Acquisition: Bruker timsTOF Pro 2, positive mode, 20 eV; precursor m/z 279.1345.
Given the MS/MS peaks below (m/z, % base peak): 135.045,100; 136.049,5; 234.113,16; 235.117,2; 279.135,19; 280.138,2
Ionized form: [M+H]+. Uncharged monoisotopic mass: 278.1267. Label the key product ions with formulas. 234.113 C13H16NO3+, 135.045 C8H7O2+. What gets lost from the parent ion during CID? CH3NO (formamide (or NH3 + CO)) to 234.113. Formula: C14H18N2O4. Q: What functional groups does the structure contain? amide; tertiary amine; benzene ring; morpholine. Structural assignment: CC1OCCN(Cc2cccc3c2OCO3)C1C(N)=O.
